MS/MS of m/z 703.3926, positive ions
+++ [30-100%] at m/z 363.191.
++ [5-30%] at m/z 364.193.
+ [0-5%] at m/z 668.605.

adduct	[2M+Na]+
formula	C18H24N6O
instrument	Bruker timsTOF Pro 2
collision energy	20 eV
ccs	267.1
